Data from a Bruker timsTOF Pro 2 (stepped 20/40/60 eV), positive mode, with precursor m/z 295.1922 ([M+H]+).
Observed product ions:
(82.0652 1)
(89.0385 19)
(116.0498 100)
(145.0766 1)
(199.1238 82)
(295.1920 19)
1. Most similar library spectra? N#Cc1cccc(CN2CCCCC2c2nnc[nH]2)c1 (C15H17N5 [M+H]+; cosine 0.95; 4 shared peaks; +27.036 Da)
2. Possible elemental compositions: C18H22N4 (+1.6 ppm), C15H23FN4O (-2.3 ppm), C12H27ClN4O2 (+9.1 ppm), C15H26N4S (-9.8 ppm); 16 CHNOPSFCl formulas within 10 ppm
3. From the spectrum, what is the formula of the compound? C18H22N4
4. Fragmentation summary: 199.1238 C13H15N2+; 116.0498 C8H6N+; 89.0385 C7H5+
5. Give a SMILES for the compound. Cc1cc(C)n(CC2CCCN2Cc2cccc(C#N)c2)n1
